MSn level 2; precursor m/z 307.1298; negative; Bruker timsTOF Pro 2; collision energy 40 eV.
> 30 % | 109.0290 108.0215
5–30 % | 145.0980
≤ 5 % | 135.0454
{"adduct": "[M-H]-", "formula": "C15H20N2O5", "groups": "carboxylic acid, amide, tertiary amine, benzene ring", "smiles": "c1ccc2c(c1)OCC(C(=O)N(CCN(C)C)CC(=O)O)O2"}
